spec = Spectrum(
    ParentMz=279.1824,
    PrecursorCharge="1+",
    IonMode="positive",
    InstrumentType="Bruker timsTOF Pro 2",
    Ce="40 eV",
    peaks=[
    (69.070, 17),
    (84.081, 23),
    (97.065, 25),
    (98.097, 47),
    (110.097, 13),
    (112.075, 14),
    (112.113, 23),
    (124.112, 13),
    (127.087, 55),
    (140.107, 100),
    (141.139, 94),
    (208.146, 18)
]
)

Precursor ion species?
[M+H]+
Formula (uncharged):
C14H22N4O2
Proposed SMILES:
CCCC1(C)C(=O)NCCN1Cc1noc(C2CC2)n1
